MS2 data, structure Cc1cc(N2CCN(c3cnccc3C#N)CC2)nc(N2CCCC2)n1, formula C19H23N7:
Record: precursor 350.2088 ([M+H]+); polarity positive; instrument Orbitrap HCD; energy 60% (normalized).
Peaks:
119.060/8, 121.076/11, 136.087/19, 146.071/26, 162.102/20, 163.098/22, 164.118/8, 175.098/13,
178.134/7, 191.129/8, 203.129/28, 205.145/100, 231.161/10, 308.162/12, 348.193/17, 350.208/80
